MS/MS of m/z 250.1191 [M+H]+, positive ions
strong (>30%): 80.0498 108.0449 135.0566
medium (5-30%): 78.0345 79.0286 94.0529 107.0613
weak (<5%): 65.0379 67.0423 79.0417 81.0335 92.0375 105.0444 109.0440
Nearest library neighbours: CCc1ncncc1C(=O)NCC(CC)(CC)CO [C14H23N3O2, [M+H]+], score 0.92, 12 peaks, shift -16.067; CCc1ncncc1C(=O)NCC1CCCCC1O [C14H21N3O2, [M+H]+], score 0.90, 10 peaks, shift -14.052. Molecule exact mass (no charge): 249.1113. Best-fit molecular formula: C12H15N3O3. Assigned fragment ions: 135.0566 C7H7N2O+; 108.0449 C6H6NO+; 80.0498 C5H6N+. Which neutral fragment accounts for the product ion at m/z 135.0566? C5H9NO2. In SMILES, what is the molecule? CCc1ncncc1C(=O)NCC1(C(=O)O)CC1. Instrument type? Bruker timsTOF Pro 2. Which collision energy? 60 eV. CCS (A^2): 159.6.
